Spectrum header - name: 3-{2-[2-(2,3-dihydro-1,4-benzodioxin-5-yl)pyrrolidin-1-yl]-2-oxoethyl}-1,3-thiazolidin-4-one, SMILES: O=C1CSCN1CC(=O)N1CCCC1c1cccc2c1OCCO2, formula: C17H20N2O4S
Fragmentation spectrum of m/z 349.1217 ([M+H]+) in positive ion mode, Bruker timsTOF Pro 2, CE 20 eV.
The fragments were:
70.065|0.162 116.017|0.145 144.012|0.617 146.008|0.036 189.092|0.369 206.118|1.000 213.070|0.114 349.122|0.528
Ion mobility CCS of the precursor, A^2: 172.9
